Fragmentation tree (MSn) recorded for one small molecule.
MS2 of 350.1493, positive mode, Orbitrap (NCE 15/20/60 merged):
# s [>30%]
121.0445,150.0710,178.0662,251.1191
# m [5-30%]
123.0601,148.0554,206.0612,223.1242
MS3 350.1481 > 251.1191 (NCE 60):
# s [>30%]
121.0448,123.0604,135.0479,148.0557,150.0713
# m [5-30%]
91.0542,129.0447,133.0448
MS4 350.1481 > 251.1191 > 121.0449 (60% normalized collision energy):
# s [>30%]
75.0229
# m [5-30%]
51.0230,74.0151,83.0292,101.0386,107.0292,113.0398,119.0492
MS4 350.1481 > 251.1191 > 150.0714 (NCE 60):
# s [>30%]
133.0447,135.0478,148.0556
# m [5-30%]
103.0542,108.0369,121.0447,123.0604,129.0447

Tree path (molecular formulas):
C15H20F4N3O2+ -(C2H4F3N)-> C13H16FN2O2+ -(C5H10N2O2)-> C8H6F+
C15H20F4N3O2+ -(C2H4F3N)-> C13H16FN2O2+ -(C4H7NO2)-> C9H9FN+
adduct: [M+H]+
formula: C15H19F4N3O2
smiles: c1(C(NCC(F)(F)F)C(=O)NCC(=O)NCC)ccc(F)cc1C
